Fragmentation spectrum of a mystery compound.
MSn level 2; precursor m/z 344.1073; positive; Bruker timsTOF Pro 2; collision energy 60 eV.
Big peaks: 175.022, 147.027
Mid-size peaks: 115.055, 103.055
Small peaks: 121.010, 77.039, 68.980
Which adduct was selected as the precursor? [M+H]+. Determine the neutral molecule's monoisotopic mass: 343.0991. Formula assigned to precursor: C17H18N3O3S+. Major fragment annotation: 175.022 C10H7OS+; 147.027 C9H7S+. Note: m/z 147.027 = C9H7S+. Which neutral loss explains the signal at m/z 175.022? C7H11N3O2. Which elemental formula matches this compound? C17H17N3O3S. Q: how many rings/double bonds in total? 11. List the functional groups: amide; alcohol; benzene ring; pyrrolidine; thiophene. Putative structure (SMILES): Cc1noc(C2CC(O)CN2C(=O)c2sc3ccccc3c2C)n1.
